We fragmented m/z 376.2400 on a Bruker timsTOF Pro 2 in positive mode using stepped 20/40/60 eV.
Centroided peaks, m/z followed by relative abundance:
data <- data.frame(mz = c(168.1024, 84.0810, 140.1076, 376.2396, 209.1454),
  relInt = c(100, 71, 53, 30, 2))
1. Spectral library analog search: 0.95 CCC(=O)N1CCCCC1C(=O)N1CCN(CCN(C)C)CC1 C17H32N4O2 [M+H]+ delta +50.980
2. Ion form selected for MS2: [M+H]+
3. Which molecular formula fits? C21H30FN3O2
4. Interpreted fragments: 168.1024 C9H14NO2+, 140.1076 C8H14NO+, 84.0810 C5H10N+
5. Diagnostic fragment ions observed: 84.0810 = tetrahydropyridinium (piperidine type)
6. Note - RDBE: 8
7. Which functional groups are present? amide, tertiary amine, benzene ring, piperidine, aryl fluoride
8. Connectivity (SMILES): CCC(=O)N1CCCCC1C(=O)N1CCCN(Cc2ccc(F)cc2)CC1
9. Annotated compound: 1-(2-{4-[(4-fluorophenyl)methyl]-1,4-diazepane-1-carbonyl}piperidin-1-yl)propan-1-one
